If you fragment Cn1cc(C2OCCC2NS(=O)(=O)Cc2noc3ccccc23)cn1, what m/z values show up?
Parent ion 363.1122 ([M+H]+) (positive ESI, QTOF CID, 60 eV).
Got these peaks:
77.038:46 (C6H5+) | 80.049:34 (C5H6N+) | 95.061:69 (C5H7N2+)
107.061:75 (C6H7N2+) | 109.076:32 (C6H9N2+) | 119.061:40 (C7H7N2+)
121.063:24 | 136.087:100 (C7H10N3+)
